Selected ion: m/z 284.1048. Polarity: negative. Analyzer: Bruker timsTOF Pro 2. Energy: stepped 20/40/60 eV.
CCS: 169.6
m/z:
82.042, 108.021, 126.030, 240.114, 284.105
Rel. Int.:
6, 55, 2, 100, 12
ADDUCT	[M-H]-
NEUTRAL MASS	285.1113
FORMULA	C15H15N3O3
FRAGMENTS	240.114 C14H14N3O-, 108.021 C4H2N3O-, 82.042 C3H4N3-
NEUTRAL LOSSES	CO2 (carbon dioxide) to 240.114
NAME	4-(1,2,3,4-tetrahydronaphthalene-1-amido)-1H-pyrazole-3-carboxylic acid
SMILES	O=C(O)c1n[nH]cc1NC(=O)C1CCCc2ccccc21
